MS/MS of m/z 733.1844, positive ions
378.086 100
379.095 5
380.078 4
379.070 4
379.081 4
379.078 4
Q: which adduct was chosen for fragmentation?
[2M+Na]+
State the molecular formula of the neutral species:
C16H16F3N3OS
Which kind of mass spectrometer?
Bruker timsTOF Pro 2
Which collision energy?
60 eV
Collision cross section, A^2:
243.0
